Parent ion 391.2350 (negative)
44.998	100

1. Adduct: [M+HCOO]-
2. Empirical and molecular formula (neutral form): C19H30N4O2
3. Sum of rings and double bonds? 7
4. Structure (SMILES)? c1(CNC(=O)N2CCOC(C)(CC)C2)cc(C)nc(N2CCCC2)c1
5. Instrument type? Orbitrap ID-X
6. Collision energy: 60% (normalized)
